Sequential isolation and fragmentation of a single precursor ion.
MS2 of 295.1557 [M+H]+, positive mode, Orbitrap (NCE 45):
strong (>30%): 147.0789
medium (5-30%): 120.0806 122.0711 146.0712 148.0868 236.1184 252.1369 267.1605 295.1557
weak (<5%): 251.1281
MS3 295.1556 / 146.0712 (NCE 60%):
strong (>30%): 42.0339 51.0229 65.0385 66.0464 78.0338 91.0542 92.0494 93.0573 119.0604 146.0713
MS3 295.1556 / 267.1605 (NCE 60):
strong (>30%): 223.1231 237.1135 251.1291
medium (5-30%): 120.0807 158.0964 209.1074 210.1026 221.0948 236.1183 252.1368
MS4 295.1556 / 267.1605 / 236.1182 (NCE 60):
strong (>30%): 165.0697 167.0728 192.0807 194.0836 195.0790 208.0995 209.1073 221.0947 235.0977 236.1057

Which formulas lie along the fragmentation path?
C17H19N4O+, minus C9H11NO gives C8H8N3+
C17H19N4O+, minus CO gives C16H19N4+, minus CH5N gives C15H14N3+
1. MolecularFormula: C17H18N4O
2. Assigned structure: Cc1cccc(N(C)C(=O)c2cc(C)nc3n[nH]c(C)c23)c1
